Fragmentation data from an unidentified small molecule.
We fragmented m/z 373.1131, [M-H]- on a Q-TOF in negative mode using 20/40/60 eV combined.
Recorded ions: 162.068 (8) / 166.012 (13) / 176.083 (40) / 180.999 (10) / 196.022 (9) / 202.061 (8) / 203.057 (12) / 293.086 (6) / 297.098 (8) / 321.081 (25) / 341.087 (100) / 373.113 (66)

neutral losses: CH4O (methanol) to 341.087
formula: C15H17F3N4O4
rdbe: 8
groups: ester, amide, methoxy, pyrazole, pyrimidine, trifluoromethyl
smiles: COC(=O)C(CC(F)(F)F)NC(=O)Cc1c(C)nc2cc(=O)[nH]n2c1C
